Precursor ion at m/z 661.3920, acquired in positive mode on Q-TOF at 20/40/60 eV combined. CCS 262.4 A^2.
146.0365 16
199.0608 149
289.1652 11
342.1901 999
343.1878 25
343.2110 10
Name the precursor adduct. [2M+Na]+
Anyone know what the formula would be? C16H25N5O2
Resolved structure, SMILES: COCCC1CCN(C(=O)Nc2cc(C)n(CCC#N)n2)CC1
